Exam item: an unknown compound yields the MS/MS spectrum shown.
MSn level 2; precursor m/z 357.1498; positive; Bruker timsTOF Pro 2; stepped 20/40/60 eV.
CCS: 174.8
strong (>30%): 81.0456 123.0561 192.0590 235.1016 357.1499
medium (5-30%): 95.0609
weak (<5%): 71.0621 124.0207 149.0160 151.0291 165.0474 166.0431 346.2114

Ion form [M+H]+; neutral M computed as 357.1498 - 1.0073 = 356.1425.
Of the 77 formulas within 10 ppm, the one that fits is C17H20N6OS (+1.7 ppm, RDBE 11).
Fragment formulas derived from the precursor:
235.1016 C11H15N4S+, loss of C6H6N2O
192.0590 C9H10N3S+, loss of C8H11N3O
166.0431 C7H8N3S+, loss of C10H13N3O
149.0160 C7H5N2S+, loss of C10H16N4O
123.0561 C6H7N2O+, loss of C11H14N4S
95.0609 C5H7N2+, loss of C12H14N4OS
81.0456 C4H5N2+, loss of C13H16N4OS
Fragment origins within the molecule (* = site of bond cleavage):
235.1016 *N1CCN(c2ncnc3sc(C)cc23)CC1
166.0431 *N(*)c1ncnc2sc(C)cc12
149.0160 *c1ncnc2sc(C)cc12
123.0561 *C(=O)CCc1c[nH]cn1
The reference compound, Cc1cc2c(N3CCN(C(=O)CCc4c[nH]cn4)CC3)ncnc2s1, has the formula C17H20N6OS.
